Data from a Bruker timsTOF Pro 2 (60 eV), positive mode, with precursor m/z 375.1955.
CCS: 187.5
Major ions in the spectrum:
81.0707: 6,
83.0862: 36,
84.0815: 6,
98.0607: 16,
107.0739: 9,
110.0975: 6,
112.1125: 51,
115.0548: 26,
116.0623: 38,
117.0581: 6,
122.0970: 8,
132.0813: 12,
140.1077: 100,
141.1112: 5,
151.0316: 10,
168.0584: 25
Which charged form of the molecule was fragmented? [M+H]+. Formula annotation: C20H27ClN4O. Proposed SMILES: CC(NC(=O)C1CCN(C)C(C)C1)C(c1ccccc1Cl)n1cccn1.
